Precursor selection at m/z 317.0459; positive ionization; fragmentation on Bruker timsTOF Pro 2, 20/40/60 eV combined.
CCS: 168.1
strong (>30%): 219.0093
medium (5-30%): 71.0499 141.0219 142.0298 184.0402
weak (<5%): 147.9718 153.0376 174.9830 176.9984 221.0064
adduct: [M+H]+
formula: C13H14Cl2N2O3
smiles: CC(=O)Nc1cc(Cl)c(NC(=O)C2CCCO2)c(Cl)c1
